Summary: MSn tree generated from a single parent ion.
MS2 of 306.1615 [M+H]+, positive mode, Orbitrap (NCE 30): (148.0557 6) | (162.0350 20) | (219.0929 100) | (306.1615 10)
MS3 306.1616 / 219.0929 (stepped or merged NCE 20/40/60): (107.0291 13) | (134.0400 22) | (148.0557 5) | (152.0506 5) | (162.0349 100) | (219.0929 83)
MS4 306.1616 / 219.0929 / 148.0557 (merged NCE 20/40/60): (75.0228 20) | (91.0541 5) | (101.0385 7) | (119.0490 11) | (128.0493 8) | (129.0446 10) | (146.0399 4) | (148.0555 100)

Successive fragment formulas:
C16H21FN3O2+, minus C4H9NO gives C12H12FN2O+
Anyone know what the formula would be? C16H20FN3O2
Write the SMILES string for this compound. C1CN(CCCNC(=O)c2cc3cc(F)ccc3[nH]2)CCO1
